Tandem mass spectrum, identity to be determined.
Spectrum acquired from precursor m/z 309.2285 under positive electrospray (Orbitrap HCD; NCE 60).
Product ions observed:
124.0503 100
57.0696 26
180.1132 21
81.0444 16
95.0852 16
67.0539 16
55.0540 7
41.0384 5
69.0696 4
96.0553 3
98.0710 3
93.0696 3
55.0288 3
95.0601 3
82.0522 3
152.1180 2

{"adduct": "[M+H]+", "neutral_mass": "308.2212", "precursor_ion": "C16H29N4O2+", "diagnostic_ions": "57.0696 = butyl cation", "formula": "C16H28N4O2", "rdbe": "5", "groups": "urea, pyrazole", "smiles": "N(C(=O)NCC1CCOC(C)C1)c1cnn(CCCC)c1C"}
